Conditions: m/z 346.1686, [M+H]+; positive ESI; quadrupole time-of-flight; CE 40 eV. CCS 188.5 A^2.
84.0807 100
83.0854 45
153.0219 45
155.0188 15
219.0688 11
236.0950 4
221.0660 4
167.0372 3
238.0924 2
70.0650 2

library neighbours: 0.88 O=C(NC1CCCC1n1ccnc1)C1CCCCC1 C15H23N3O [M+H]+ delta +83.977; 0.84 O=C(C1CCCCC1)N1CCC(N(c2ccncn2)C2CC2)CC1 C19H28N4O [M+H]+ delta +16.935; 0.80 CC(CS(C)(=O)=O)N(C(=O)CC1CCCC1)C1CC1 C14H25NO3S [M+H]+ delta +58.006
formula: C19H24ClN3O
diagnostic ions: 84.0807 = tetrahydropyridinium (piperidine type)
rdbe: 9
groups: amide; benzene ring; piperidine; imidazole; aryl chloride
smiles: O=C(C1CCCCC1)N1CCCCC1c1nc2cc(Cl)ccc2[nH]1
name: 5-chloro-2-(1-cyclohexanecarbonylpiperidin-2-yl)-1H-1,3-benzodiazole
